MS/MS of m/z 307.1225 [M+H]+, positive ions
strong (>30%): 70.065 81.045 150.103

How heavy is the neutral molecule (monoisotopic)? 306.1150
Formulas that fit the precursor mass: C14H18N4O2S (+0.6 ppm), C14H15F5N2 (-1.0 ppm), C13H20ClFN2O3 (+1.9 ppm), C9H13F3N8O (-4.0 ppm), C15H19N2O3P (+6.2 ppm); 43 CHNOPSFCl formulas within 10 ppm
Which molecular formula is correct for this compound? C14H18N4O2S
Proposed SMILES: CCOC(=O)c1csc(C2CCCN2Cc2cc[nH]n2)n1
Instrument: Bruker timsTOF Pro 2
Energy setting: 40 eV
Collision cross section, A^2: 166.5
